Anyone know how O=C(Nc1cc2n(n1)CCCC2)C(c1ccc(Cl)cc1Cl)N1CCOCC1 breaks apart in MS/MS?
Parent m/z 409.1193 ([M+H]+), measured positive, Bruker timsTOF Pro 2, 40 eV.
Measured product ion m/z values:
322.051; 45 C15H14Cl2N3O+ / 294.057; 61 C14H14Cl2N3+ / 287.083; 5 / 286.077; 2 / 258.080; 69 C14H13ClN3+ / 244.030; 100 C11H12Cl2NO+ / 204.032; 3 / 158.977; 3 C7H5Cl2+ / 136.088; 2 C7H10N3+.
Collision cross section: 200.8
